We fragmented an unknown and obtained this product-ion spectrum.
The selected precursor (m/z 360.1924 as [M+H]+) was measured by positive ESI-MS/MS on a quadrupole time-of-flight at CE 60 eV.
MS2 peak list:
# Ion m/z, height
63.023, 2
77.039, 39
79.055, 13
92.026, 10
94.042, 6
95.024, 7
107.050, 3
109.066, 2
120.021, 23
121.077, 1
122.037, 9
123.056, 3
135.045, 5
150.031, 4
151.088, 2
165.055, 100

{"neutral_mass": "359.1845", "precursor_ion": "C19H26N3O4+", "fragments": "165.055 C9H9O3+; 135.045 C8H7O2+; 123.056 C6H7N2O+; 95.024 C4H3N2O+; 79.055 C6H7+; 77.039 C6H5+", "diagnostic_ions": "135.045 = methylenedioxybenzyl or methoxybenzoyl, 107.050 = hydroxybenzyl, 77.039 = phenyl", "formula": "C19H25N3O4", "rdbe": "9", "groups": "methoxy, secondary amine, benzene ring, pyrazole", "smiles": "CCn1nccc1C1OCCC1CNCc1cc(OC)c2c(c1)OCO2", "name": "{[(2R,3S)-2-(1-ethyl-1H-pyrazol-5-yl)oxolan-3-yl]methyl}[(7-methoxy-1,3-dioxaindan-5-yl)methyl]amine"}
